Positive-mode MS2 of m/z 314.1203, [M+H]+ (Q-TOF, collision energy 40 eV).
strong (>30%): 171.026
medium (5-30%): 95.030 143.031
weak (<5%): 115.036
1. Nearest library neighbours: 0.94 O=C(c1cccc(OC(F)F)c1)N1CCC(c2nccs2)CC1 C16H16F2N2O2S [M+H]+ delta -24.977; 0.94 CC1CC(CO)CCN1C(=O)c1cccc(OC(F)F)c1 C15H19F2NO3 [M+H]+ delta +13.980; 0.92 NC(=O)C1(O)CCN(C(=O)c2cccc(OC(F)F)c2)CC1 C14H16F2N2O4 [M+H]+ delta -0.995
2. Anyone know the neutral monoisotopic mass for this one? 313.1126
3. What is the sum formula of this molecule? C15H17F2NO4
4. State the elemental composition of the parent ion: C15H18F2NO4+
5. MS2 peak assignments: 171.026 C8H5F2O2+, 143.031 C7H5F2O+, 95.030 C6H4F+
6. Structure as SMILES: COC(=O)C1CCN(C(=O)c2cccc(OC(F)F)c2)CC1
